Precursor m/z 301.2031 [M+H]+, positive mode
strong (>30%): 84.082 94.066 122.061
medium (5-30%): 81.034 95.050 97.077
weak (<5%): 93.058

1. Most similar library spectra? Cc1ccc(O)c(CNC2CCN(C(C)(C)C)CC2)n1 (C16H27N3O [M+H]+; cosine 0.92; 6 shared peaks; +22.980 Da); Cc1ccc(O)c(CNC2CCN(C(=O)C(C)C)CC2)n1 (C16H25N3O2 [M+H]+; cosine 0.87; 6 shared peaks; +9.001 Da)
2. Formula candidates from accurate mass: C14H25FN4O2 (-1.1 ppm), C9H26ClFN8 (+1.7 ppm), C17H24N4O (+2.7 ppm), C16H28O5 (+7.2 ppm); 11 CHNOPSFCl formulas within 10 ppm
3. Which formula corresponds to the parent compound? C17H24N4O
4. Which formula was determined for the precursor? C17H25N4O+
5. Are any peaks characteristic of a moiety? 84.082 = tetrahydropyridinium (piperidine type)
6. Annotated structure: CCn1ccnc1C1CCCCN1Cc1nc(C)ccc1O
7. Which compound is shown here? 2-{[2-(1-ethyl-1H-imidazol-2-yl)piperidin-1-yl]methyl}-6-methylpyridin-3-ol
8. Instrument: Bruker timsTOF Pro 2
9. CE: 60 eV
10. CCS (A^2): 169.1
